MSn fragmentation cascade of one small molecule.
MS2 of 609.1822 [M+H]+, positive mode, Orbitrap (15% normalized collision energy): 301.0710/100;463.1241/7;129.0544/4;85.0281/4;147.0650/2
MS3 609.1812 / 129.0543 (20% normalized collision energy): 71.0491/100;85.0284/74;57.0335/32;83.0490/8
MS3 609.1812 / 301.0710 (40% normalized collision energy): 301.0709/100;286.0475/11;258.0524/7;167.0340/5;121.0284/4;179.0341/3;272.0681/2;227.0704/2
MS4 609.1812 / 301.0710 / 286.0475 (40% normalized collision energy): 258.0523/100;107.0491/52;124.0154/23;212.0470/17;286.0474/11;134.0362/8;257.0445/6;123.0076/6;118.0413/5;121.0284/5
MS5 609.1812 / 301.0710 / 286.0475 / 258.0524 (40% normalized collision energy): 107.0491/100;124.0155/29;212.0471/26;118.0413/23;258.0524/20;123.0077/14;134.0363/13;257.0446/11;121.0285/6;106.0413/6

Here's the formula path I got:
C28H33O15+, minus C22H24O12 gives C6H9O3+
C28H33O15+, minus C12H20O9 gives C16H13O6+, minus CH3 gives C15H10O6+, minus CO gives C14H10O5+
Which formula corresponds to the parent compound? C28H32O15. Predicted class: Flavonoid glycosides. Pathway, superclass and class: Shikimates and Phenylpropanoids / Flavonoids. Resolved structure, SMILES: c1(O)cc(OC2OC(C)C(O)C(O)C2O)cc2oc(-c3ccc(OC)cc3)c(OC3OC(CO)C(O)C(O)C3O)c(=O)c12.
